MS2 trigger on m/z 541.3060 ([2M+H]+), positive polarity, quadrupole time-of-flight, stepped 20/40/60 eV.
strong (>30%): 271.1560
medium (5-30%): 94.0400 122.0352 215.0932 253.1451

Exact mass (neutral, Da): 270.1481. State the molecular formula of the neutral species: C15H18N4O. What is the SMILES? CC(C)(C)c1ccc(NC(=O)c2nccnc2N)cc1.
